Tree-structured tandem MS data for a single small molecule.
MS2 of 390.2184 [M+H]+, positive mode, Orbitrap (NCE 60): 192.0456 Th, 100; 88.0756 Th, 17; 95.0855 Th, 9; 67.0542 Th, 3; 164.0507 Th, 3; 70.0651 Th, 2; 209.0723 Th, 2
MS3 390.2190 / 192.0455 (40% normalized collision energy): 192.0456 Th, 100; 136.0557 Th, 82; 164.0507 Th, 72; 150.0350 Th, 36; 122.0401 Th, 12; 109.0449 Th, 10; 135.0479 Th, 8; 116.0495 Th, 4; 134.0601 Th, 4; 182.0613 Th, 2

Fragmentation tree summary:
C21H29FN3O3+, minus C11H22N2O gives C10H7FNO2+
Q: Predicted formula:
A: C21H28FN3O3
Q: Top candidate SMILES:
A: O=C1CCc2cc(C(=O)NCC3(N4CCOCC4)CCCCC3)c(F)cc2N1
